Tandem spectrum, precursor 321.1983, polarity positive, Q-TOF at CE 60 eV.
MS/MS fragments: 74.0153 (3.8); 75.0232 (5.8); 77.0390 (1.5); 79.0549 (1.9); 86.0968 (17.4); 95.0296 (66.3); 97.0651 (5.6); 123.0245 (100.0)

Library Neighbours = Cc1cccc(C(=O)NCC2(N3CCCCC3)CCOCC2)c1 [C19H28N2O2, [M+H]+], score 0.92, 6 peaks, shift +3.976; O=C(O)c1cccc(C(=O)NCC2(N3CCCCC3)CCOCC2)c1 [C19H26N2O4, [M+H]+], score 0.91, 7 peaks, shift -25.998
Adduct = [M+H]+
Formula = C18H25FN2O2
Fragments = 123.0245 C7H4FO+; 97.0651 C6H9O+; 95.0296 C6H4F+; 86.0968 C5H12N+; 75.0232 C6H3+; 74.0153 C6H2+
Groups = amide; tertiary amine; benzene ring; piperidine; aryl fluoride
Smiles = O=C(NCC1(N2CCCCC2)CCOCC1)c1ccc(F)cc1
